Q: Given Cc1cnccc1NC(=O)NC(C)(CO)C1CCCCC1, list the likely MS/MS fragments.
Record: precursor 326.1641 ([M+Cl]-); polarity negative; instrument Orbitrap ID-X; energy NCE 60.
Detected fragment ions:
107.062=1.00;41.998=0.34;184.016=0.06;182.120=0.04
